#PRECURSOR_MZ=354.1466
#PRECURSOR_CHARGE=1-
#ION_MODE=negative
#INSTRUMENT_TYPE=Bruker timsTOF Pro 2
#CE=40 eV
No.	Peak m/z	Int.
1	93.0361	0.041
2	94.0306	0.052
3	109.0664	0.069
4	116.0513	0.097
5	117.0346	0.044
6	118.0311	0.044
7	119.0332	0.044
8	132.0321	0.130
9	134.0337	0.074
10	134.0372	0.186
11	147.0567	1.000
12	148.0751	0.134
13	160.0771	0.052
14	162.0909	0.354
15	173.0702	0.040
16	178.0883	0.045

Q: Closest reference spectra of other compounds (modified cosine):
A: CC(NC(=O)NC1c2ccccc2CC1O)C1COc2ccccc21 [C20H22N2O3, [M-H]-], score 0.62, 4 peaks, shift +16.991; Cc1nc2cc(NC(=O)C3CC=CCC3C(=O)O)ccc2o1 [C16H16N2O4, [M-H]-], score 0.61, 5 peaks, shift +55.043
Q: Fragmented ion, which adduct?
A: [M-H]-
Q: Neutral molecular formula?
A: C19H21N3O4
Q: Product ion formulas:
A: 178.0883 C10H12NO2-, 160.0771 C10H10NO-, 147.0567 C8H7N2O-, 134.0372 C6H4N3O-, 118.0311 C7H4NO-, 116.0513 C8H6N-, 109.0664 C7H9O-, 94.0306 C5H4NO-
Q: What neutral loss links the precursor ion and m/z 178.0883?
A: C9H8N2O2
Q: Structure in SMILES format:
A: C#CC(NC(=O)Cc1nnc(-c2ccccc2OC)o1)C1CCOCC1
